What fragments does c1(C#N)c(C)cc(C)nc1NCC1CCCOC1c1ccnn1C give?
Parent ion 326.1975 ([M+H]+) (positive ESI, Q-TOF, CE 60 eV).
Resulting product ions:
77.0385|36[C6H5+] 94.0652|19[C6H8N+] 95.0604|35[C5H7N2+] 104.0496|66[C7H6N+] 121.0764|28[C7H9N2+] 131.0608|85[C8H7N2+] 133.0766|36[C8H9N2+] 160.0875|100[C9H10N3+]
Ion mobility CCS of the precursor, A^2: 174.9
